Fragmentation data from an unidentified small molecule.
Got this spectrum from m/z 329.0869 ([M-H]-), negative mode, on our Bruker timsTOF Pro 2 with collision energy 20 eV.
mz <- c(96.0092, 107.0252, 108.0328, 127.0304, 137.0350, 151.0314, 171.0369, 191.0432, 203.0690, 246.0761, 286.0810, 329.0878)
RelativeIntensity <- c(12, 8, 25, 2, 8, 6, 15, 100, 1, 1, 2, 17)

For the [M-H]- case the neutral comes to 329.0869 + 1.0073 = 330.0942 Da.
Formula: C13H13F3N4O3, +0.6 ppm, RDBE 8 (one of 74 candidates at 10 ppm).
Main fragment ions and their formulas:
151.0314 C7H4FN2O-, loss of C6H8F2N2O2
137.0350 C6H5N2O2-, loss of C7H7F3N2O
108.0328 C5H4N2O-, loss of C8H8F3N2O2
107.0252 C5H3N2O-, loss of C8H9F3N2O2
Fragment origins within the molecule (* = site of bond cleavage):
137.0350 *C(=O)NCc1cc(C)no1
108.0328 *Nc1ccc(O*)nc1
107.0252 *Nc1ccc(O*)nc1
Result: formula C13H13F3N4O3, SMILES Cc1cc(CNC(=O)Nc2ccc(OCC(F)(F)F)nc2)on1
